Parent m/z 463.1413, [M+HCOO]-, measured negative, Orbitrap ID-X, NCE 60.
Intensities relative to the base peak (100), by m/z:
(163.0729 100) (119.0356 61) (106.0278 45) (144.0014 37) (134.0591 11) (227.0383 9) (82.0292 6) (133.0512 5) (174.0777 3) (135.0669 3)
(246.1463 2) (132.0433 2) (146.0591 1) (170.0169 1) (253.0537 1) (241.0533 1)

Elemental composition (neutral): C18H20ClFN8O. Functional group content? amide, tertiary amine, aniline nitrogen, benzene ring, piperazine, pyrimidine, aryl fluoride. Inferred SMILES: CCn1nnc2c(N3CCN(CC(=O)Nc4ccc(F)c(Cl)c4)CC3)ncnc21.
